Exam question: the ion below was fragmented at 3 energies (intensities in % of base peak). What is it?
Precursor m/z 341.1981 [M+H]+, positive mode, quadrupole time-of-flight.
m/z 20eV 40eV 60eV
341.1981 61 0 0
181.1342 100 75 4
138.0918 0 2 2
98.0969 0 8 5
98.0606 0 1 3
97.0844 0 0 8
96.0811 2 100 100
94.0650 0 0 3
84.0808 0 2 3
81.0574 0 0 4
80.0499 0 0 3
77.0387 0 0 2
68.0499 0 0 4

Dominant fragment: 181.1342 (C10H17N2O+) at low energy, 96.0811 (C6H10N+) at high energy.
fragments	181.1342 C10H17N2O+, 96.0811 C6H10N+
formula	C19H24N4O2
smiles	O=C1CCCN1C1CCCN(CCc2nc(-c3ccccc3)no2)C1
